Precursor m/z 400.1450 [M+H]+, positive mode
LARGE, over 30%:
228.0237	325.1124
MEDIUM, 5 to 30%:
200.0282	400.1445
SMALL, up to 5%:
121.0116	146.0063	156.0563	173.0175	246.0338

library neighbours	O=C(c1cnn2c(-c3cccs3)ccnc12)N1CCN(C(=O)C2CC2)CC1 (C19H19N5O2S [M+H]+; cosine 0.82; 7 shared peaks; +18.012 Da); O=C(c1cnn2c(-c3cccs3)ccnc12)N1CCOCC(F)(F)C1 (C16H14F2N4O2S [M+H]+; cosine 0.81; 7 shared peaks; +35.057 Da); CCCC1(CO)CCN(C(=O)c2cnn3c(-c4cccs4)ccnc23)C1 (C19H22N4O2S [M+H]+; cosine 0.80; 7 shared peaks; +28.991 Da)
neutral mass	399.1365
candidate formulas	C19H21N5O3S (+3.0 ppm), C26H22ClNO (-3.2 ppm), C10H20F2N9O4P (+8.3 ppm); 133 CHNOPSFCl formulas within 10 ppm
formula	C19H21N5O3S
smiles	CNC(=O)OCC1CCCCN1C(=O)c1cnn2c(-c3cccs3)ccnc12
name	{1-[7-(thiophen-2-yl)pyrazolo[1,5-a]pyrimidine-3-carbonyl]piperidin-2-yl}methyl N-methylcarbamate
instrument	Bruker timsTOF Pro 2
collision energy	20/40/60 eV combined
ccs	188.9
